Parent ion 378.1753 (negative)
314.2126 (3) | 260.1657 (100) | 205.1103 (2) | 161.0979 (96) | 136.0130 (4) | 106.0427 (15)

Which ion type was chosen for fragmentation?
[M-H]-
Exact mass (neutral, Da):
379.1817
Formula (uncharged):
C20H29NO4S
What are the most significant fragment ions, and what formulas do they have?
260.1657 C16H22NO2-, 161.0979 C11H13O-, 106.0427 C7H6O-
How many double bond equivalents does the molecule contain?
7
Annotated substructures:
amide; sulfone; benzene ring
SMILES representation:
CCCCN(C(=O)C1CC(C)(C)Oc2ccccc21)C1CCS(=O)(=O)C1
Which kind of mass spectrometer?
Bruker timsTOF Pro 2
Energy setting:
20/40/60 eV combined
Collision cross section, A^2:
193.1
